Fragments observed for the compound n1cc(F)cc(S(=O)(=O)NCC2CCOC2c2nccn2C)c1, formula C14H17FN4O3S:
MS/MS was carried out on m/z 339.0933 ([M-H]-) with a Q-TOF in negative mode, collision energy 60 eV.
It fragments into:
m/z       Height    label
63.9627   12        O2S-
64.9699   11        HO2S-
65.0154   3
76.0194   4         C5H2N-
81.0456   3         C4H5N2-
91.0308   8
96.0262   88        C5H3FN-
106.0535  2         C6H6N2-
111.0367  100
112.0198  28
121.0763  2         C7H9N2-
142.9831  2
159.9901  3
174.9976  10
175.0045  2
CCS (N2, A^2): 175.4
